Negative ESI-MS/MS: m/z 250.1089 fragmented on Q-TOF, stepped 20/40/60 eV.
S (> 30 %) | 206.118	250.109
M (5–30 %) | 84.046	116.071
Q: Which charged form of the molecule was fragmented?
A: [M-H]-
Q: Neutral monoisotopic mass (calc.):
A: 251.1158
Q: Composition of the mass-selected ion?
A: C13H16NO4-
Q: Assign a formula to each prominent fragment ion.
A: 206.118 C12H16NO2-; 116.071 C5H10NO2-; 84.046 C4H6NO-
Q: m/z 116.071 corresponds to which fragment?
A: C5H10NO2-
Q: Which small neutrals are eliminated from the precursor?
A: CO2 (carbon dioxide) to 206.118
Q: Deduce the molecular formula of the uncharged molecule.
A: C13H17NO4
Q: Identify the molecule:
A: 4-[(2-methoxy-2-methylpropanamido)methyl]benzoic acid
Q: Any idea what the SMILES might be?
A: COC(C)(C)C(=O)NCc1ccc(C(=O)O)cc1
